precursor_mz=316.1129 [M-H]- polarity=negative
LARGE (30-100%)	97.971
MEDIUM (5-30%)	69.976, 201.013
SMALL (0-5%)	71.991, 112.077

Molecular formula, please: C16H19N3O2S
What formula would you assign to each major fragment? 201.013 C10H5N2OS-; 112.077 C6H10NO-
Present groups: alcohol, urea, benzene ring, piperidine
Structure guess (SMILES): O=C(Nc1csnc1-c1ccccc1)N1CCC(CO)CC1
MS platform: Bruker timsTOF Pro 2
Collision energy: 40 eV
Collision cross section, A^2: 176.2
